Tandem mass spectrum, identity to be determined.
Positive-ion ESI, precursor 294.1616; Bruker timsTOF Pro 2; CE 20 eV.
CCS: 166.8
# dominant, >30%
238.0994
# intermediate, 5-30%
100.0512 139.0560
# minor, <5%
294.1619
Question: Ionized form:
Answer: [M+H]+
Question: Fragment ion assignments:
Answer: 238.0994 C11H13FN3O2+; 139.0560 C8H8FO+; 100.0512 C3H6N3O+
Question: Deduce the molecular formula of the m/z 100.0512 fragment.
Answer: C3H6N3O+
Question: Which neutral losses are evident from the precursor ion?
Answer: C4H8 (butene) to 238.0994
Question: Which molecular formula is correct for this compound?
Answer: C15H20FN3O2
Question: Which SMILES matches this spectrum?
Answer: Cc1nn(C(C)(C)C)c(=O)n1CCOc1ccccc1F
Question: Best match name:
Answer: 1-tert-butyl-4-[2-(2-fluorophenoxy)ethyl]-3-methyl-4,5-dihydro-1H-1,2,4-triazol-5-one
